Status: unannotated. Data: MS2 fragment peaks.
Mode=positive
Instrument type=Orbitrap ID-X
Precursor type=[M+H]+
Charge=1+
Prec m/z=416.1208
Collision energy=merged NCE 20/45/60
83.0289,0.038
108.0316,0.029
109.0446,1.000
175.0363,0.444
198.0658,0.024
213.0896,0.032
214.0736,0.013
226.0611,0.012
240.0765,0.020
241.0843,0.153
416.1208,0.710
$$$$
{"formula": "C21H16F3N3O3", "smiles": "COc1cccc(-c2cc3c(=O)n(Cc4ccccc4OC(F)(F)F)ccn3n2)c1"}
